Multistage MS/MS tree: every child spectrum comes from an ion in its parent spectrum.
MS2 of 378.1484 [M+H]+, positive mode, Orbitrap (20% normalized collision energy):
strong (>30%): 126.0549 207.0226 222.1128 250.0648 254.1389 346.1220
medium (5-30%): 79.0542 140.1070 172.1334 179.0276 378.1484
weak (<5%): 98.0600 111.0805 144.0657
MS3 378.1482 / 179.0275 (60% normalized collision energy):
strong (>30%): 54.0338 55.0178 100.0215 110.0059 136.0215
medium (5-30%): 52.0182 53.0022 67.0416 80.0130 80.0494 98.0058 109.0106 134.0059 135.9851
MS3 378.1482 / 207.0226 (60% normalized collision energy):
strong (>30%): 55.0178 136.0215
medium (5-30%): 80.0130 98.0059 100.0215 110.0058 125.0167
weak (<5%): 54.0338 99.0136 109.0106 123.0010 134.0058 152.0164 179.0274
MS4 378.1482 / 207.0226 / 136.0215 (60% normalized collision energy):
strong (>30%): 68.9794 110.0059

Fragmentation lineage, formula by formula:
C18H24N3O4S+, minus C10H17NO3 gives C8H7N2OS+
C18H24N3O4S+, minus C9H17NO2 gives C9H7N2O2S+
What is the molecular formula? C18H23N3O4S
Molecular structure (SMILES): COC1CCC2OCCN(C(=O)CCc3nc(-c4cccs4)no3)C2C1
